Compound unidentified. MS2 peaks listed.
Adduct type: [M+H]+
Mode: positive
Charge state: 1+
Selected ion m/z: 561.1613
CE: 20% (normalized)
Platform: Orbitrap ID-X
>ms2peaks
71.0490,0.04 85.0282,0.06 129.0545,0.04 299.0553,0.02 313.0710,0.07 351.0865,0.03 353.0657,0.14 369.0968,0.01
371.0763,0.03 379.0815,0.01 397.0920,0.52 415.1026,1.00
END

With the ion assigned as [M+H]+, the free molecule has mass 561.1613 - 1.0073 = 560.1540.
Neutral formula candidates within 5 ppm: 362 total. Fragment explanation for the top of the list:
C23H29N8O3PS2 -0.3 ppm, 100%
C28H32O8S2 +0.3 ppm, 100%
C27H28O13 +1.8 ppm, 100%
Tied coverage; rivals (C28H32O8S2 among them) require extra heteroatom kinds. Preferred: C27H28O13, +1.8 ppm, RDBE 14.
Proposed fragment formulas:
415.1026 C21H19O9+, loss of an anhydro-deoxyhexose (C6H10O4)
397.0920 C21H17O8+, loss of C6H12O5
353.0657 C19H13O7+, loss of C8H16O6
313.0710 C17H13O6+, loss of C10H16O7
85.0282 C4H5O2+, loss of C23H24O11
Substructures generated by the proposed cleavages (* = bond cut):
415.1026 *OC1C(O)C(=O)C(C)OC1c1c(O)cc2oc(-c3ccc(O)cc3)cc(=O)c2c1O
397.0920 *C1C(O)C(=O)C(C)OC1c1c(O)cc2oc(-c3ccc(O)cc3)cc(=O)c2c1O
353.0657 *C(=O)C(C)OC(*)c1c(O)cc2oc(-c3ccc(O)cc3)cc(=O)c2c1O
85.0282 *C(C)C(=O)C(*)O
Matched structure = Apimaysin, C27H28O13, CC1OC(c2c(O)cc3oc(-c4ccc(O)cc4)cc(=O)c3c2O)C(OC2OC(C)C(O)C(O)C2O)C(O)C1=O
What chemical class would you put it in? Flavonoids / Flavonoid glycosides
